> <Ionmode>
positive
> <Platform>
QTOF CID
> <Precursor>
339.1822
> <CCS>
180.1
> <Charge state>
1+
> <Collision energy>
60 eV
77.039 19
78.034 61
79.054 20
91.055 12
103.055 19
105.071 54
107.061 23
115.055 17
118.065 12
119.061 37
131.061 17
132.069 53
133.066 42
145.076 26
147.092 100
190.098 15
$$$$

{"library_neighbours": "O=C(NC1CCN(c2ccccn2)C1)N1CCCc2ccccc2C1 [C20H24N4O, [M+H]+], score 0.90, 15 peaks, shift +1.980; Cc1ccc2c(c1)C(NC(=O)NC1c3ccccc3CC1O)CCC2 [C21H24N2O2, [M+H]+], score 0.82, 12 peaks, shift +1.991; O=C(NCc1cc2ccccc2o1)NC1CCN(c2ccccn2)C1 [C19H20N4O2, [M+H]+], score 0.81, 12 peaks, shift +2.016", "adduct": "[M+H]+", "candidate_formulas": "C16H31FO2S2 (-0.1 ppm), C19H22N4O2 (+1.9 ppm), C12H27FN6S2 (+7.9 ppm), C16H32ClO3P (-8.4 ppm); 39 CHNOPSFCl formulas within 10 ppm", "formula": "C19H22N4O2", "fragments": "147.092 C9H11N2+, 145.076 C9H9N2+, 133.066 C9H9O+, 132.069 C8H8N2+, 119.061 C7H7N2+, 107.061 C6H7N2+, 105.071 C8H9+, 78.034 C5H4N+", "smiles": "C1C(NC(=O)NC2c3ccccc3CC2O)CCN1c1ccccn1"}
